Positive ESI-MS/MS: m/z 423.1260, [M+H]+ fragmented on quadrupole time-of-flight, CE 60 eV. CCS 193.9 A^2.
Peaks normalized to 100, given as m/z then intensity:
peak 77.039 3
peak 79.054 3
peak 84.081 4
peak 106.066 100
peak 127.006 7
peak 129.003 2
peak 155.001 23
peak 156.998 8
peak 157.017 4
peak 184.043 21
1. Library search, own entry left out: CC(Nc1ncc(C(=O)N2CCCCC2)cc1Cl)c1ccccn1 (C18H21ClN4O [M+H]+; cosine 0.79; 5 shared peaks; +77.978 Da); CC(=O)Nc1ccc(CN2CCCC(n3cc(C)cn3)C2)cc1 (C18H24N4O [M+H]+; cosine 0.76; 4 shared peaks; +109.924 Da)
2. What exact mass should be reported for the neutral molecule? 422.1179
3. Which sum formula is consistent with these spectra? C19H23ClN4O3S
4. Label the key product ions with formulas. 184.043 C8H10NO2S+, 157.017 C6H6ClN2O+, 155.001 C6H4ClN2O+, 127.006 C5H4ClN2+, 106.066 C7H8N+
5. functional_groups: amide; aniline nitrogen; sulfonamide; benzene ring; pyridine; piperidine; aryl chloride
6. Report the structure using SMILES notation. CS(=O)(=O)Nc1ccc(CNc2ncc(C(=O)N3CCCCC3)cc2Cl)cc1
